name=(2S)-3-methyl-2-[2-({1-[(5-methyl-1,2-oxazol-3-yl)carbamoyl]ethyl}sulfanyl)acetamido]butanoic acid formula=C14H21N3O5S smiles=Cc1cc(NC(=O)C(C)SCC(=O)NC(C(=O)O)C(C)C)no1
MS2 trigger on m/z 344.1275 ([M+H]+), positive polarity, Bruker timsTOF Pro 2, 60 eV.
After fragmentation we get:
Product m/z: 72.0444,72.0809,73.0105,84.0442,84.0804,88.0216,92.0496,98.0967,99.0556,110.0607,111.0555,113.0714,116.0172,119.0608,125.0713,174.0671
I: 3,100,23,8,5,3,4,16,15,2,17,6,3,5,10,12
Collision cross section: 179.8
